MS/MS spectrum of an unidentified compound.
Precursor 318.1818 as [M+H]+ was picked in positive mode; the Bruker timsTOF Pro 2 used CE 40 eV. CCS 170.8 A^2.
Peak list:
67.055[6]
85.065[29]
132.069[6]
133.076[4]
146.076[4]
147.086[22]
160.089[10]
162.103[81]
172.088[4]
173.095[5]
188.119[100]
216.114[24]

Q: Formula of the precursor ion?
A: C17H24N3O3+
Q: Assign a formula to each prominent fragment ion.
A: 188.119 C11H14N3+, 162.103 C9H12N3+, 85.065 C5H9O+
Q: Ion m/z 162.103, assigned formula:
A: C9H12N3+
Q: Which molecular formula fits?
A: C17H23N3O3
Q: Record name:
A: N-methyl-N-(1-methyl-1H-1,3-benzodiazol-2-yl)-2-[(oxolan-2-yl)methoxy]propanamide
Q: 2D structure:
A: CC(OCC1CCCO1)C(=O)N(C)c1nc2ccccc2n1C
